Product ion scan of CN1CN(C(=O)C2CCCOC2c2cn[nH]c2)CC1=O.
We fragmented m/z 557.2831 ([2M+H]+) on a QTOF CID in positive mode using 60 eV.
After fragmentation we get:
+++ >30%	81.0446 135.0923 179.0820
++ 5-30%	101.0710 107.0601 111.0435 127.0508 133.0779 151.0511 153.1026 154.0854 168.0648 190.0981 208.1082 236.1016 250.1168 279.1442
+ <5%	108.0789 128.0702 191.0828
CCS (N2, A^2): 229.8
